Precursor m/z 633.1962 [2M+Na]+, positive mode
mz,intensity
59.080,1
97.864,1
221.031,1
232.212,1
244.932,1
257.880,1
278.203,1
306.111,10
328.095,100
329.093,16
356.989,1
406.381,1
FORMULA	C14H15F4NO2
INSTRUMENT	Bruker timsTOF Pro 2
COLLISION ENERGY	40 eV
CCS	222.1
